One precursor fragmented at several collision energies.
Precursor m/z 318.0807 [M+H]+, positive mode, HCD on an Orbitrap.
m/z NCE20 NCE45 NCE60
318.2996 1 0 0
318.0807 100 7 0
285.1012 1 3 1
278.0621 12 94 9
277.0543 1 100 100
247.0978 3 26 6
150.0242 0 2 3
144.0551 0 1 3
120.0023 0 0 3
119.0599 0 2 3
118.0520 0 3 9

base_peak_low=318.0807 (C17H12N5S+); base_peak_high=277.0543 (C15H9N4S+)
Fragments: 278.0621 C15H10N4S+, 277.0543 C15H9N4S+, 247.0978 C15H11N4+
Formula: C17H11N5S
Smiles: c12nc(-c3ccccc3)nn1c(SCC#N)nc1ccccc12
